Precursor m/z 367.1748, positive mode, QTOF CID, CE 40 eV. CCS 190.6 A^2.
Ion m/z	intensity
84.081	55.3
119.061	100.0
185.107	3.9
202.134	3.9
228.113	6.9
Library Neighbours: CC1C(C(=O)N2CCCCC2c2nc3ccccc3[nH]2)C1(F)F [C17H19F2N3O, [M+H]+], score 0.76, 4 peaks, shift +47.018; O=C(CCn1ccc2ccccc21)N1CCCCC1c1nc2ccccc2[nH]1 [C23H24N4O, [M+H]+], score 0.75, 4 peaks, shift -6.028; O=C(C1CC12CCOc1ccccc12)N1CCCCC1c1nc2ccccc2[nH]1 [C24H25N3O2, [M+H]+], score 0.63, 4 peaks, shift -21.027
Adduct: [M+H]+
Neutral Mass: 366.1667
Candidate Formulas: C18H21F3N4O (+2.1 ppm), C13H24F2N6O2S (+7.0 ppm), C20H24F2O4 (+8.9 ppm); 68 CHNOPSFCl formulas within 10 ppm
Formula: C18H21F3N4O
Groups: urea; benzene ring; piperidine; imidazole; trifluoromethyl
Smiles: O=C(NC1CC(C(F)(F)F)C1)N1CCCCC1c1nc2ccccc2[nH]1
